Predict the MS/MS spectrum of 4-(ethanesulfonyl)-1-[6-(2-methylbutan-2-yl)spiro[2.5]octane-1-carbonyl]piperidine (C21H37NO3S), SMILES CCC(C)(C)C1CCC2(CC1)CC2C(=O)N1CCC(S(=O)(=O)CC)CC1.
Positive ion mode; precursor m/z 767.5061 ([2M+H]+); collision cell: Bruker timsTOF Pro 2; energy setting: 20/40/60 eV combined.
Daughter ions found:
384.2561/100 C21H38NO3S+|178.0901/9 C7H16NO2S+|119.0868/3 C9H11+|67.0529/2 C5H7+
CCS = 282.7
